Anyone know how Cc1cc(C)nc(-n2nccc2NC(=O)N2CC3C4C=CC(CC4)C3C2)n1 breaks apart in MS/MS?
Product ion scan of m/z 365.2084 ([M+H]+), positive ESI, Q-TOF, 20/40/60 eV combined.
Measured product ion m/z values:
216.0887:999 150.1283:456 365.2094:198 107.0604:104 176.1078:69 91.0546:68 160.0874:59 105.0702:33 79.0549:23 173.0828:21 133.1016:21
Collision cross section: 189.9
